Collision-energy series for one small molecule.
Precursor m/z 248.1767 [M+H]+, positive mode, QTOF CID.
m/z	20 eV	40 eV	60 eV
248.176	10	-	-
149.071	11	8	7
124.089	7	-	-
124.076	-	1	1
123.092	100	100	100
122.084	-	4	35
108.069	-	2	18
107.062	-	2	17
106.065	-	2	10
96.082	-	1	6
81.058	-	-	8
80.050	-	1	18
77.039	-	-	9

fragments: 149.071 C8H9N2O+; 123.092 C7H11N2+; 122.084 C7H10N2+; 108.069 C6H8N2+; 107.062 C6H7N2+; 80.050 C5H6N+
formula: C14H21N3O
smiles: CCC1(CNC(=O)Nc2c(C)cncc2C)CC1
